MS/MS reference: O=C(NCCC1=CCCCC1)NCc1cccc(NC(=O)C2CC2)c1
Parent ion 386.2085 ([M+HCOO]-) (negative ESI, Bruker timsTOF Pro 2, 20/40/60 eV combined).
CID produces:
340.205 100 "C20H26N3O2-"; 189.103 30 "C11H13N2O-"; 215.083 17 "C12H11N2O2-"; 121.077 9 "C7H9N2-"; 232.110 6 "C12H14N3O2-"
Ion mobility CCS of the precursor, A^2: 193.7
